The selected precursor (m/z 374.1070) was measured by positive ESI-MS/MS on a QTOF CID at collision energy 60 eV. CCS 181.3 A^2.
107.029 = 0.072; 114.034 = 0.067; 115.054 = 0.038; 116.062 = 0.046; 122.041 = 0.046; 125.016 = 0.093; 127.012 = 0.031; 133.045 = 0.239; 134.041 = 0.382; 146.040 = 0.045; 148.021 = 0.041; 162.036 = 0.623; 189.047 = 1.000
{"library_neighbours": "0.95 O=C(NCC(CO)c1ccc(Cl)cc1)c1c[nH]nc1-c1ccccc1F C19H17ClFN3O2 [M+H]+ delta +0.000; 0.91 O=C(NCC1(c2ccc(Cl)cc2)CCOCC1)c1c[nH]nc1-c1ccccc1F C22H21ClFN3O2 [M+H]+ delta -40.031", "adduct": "[M+H]+", "neutral_mass": "373.0993", "formula": "C19H17ClFN3O2", "fragments": "146.040 C9H5FN+, 115.054 C9H7+, 114.034 C8H4N+", "smiles": "O=C(NCC(CO)c1cccc(Cl)c1)c1c[nH]nc1-c1ccccc1F"}
